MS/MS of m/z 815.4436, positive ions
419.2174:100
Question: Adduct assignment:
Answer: [2M+Na]+
Question: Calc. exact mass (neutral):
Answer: 396.2274
Question: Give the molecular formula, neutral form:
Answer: C21H28N6O2
Question: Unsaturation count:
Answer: 11
Question: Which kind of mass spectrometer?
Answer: Bruker timsTOF Pro 2
Question: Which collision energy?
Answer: stepped 20/40/60 eV
Question: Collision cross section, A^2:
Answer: 287.3
